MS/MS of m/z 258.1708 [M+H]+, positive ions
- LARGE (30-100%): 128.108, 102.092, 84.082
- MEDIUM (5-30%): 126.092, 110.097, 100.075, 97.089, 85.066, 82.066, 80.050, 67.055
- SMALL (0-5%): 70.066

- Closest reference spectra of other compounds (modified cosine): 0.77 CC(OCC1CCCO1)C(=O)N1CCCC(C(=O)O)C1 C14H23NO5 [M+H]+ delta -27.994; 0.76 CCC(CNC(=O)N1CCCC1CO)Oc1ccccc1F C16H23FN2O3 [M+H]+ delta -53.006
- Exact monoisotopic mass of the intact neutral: 257.1627
- Possible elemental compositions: C14H19N5 (-2.0 ppm), C13H23NO4 (+3.2 ppm), C11H20FN5O (-6.5 ppm), C14H24FNS (+8.5 ppm), C13H24ClN3 (-9.1 ppm)
- what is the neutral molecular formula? C13H23NO4
- Which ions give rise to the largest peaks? 128.108 C7H14NO+; 102.092 C5H12NO+; 84.082 C5H10N+
- Structure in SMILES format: CC(OCC1CCCO1)C(=O)N1CCCC1CO
- Structure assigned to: 1-[(2R)-2-(hydroxymethyl)pyrrolidin-1-yl]-2-[(oxolan-2-yl)methoxy]propan-1-one
- MS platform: Bruker timsTOF Pro 2
- Energy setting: 60 eV
- CCS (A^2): 155.1
